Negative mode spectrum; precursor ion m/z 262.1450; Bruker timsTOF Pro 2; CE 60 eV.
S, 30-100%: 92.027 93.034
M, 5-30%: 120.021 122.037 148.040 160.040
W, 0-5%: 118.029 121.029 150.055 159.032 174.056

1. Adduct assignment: [M-H]-
2. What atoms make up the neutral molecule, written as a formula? C15H21NO3
3. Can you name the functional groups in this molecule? amide; phenol; alcohol; benzene ring
4. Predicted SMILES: C1(N(C)C(=O)c2ccc(O)c(CO)c2)CCCCC1
